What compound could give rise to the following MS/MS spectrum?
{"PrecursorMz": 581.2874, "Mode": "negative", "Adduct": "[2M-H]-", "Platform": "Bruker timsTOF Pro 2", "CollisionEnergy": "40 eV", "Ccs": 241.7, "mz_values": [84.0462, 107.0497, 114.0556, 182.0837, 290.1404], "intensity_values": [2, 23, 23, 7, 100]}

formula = C16H21NO4
smiles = Cc1cccc(OCCCC(=O)N2CCC(C(=O)O)C2)c1
name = 1-[4-(3-methylphenoxy)butanoyl]pyrrolidine-3-carboxylic acid
